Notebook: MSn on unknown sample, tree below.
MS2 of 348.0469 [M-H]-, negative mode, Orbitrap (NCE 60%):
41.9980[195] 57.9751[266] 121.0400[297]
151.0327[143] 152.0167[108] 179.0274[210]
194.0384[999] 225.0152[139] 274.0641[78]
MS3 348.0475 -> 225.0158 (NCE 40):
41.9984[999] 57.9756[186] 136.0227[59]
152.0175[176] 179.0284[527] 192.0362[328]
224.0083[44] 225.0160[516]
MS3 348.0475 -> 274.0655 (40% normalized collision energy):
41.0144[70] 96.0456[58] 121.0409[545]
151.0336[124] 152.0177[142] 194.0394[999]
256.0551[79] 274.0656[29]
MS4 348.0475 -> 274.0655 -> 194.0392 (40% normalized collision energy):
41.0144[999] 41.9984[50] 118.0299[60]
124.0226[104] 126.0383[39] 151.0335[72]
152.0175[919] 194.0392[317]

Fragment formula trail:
C15H14N3O3S2- -(C6H5NO2)-> C9H9N2OS2-
Formula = C15H15N3O3S2
Smiles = Cc1sc2nc(SCC(=O)NCc3ccco3)[nH]c(=O)c2c1C
